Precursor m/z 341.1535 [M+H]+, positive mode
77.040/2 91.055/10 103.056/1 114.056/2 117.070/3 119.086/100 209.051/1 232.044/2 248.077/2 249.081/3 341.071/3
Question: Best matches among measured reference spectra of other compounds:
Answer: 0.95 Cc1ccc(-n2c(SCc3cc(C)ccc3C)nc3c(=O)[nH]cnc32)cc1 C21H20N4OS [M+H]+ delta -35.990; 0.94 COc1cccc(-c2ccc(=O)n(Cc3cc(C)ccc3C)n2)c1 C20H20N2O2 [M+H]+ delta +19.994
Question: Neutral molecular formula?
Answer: C16H24N2O4S
Question: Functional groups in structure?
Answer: carboxylic acid, tertiary amine, sulfonamide, benzene ring, piperidine
Question: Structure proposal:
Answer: Cc1cccc(C)c1CS(=O)(=O)NC1CCN(CC(=O)O)CC1
Question: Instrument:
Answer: Bruker timsTOF Pro 2
Question: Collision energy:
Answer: 40 eV
Question: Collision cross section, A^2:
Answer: 177.4
